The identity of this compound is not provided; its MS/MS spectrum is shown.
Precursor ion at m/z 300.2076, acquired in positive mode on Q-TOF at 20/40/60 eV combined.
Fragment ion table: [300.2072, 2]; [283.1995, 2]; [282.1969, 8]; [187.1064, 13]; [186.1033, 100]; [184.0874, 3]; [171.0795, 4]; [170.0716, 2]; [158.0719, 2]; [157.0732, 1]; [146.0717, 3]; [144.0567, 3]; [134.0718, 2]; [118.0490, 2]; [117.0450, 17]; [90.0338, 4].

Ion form [M+H]+; neutral M computed as 300.2076 - 1.0073 = 299.2003.
Within 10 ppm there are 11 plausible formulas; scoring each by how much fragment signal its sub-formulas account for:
C18H25N3O +1.9 ppm, 89%
C16H30NO2P -3.7 ppm, 84%
C17H30ClNO -4.2 ppm, 84%
C18H25N3O was retained as the molecular formula: +1.9 ppm, RDBE 8, best fragment agreement.
Subformula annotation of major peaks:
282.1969 C18H24N3+, loss of water (H2O)
186.1033 C11H12N3+, loss of C7H14O
184.0874 C11H10N3+, loss of C7H16O
146.0717 C8H8N3+, loss of C10H18O
117.0450 C7H5N2+, loss of C11H21NO
90.0338 C6H4N+, loss of C12H22N2O
Confirmed: Cc1ccc(N2CCCC2C2CCCCC2(C)O)nc1C#N (C18H25N3O).
